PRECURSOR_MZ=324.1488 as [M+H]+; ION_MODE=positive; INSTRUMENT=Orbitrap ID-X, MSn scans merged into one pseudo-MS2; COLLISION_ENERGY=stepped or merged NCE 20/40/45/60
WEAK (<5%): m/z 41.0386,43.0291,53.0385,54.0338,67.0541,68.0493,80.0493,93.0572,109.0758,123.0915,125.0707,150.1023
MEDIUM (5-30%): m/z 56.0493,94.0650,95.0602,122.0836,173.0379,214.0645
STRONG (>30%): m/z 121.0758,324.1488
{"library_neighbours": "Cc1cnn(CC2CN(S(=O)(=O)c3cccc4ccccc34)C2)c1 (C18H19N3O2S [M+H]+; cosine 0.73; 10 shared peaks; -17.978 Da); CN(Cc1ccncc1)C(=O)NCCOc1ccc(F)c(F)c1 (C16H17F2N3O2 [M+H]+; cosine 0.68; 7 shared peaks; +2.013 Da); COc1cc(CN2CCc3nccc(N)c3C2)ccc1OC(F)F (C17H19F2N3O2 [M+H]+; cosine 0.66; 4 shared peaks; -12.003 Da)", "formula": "C14H21N5O2S", "fragments": "214.0645 C8H12N3O2S+; 173.0379 C6H9N2O2S+; 122.0836 C7H10N2+; 121.0758 C7H9N2+; 95.0602 C5H7N2+; 94.0650 C6H8N+; 68.0493 C4H6N+; 56.0493 C3H6N+", "smiles": "Cc1cnn(CC2CN(S(=O)(=O)c3c(C)nn(C)c3C)C2)c1"}
